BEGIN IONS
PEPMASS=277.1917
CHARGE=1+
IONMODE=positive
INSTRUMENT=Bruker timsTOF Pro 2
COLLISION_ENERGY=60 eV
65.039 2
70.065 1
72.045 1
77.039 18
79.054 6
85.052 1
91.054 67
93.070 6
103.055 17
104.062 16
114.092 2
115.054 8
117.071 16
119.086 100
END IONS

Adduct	[M+H]+
Formula	C16H24N2O2
Name	1-[2-(1-aminoethyl)morpholin-4-yl]-2-(2,5-dimethylphenyl)ethan-1-one
Smiles	Cc1ccc(C)c(CC(=O)N2CCOC(C(C)N)C2)c1
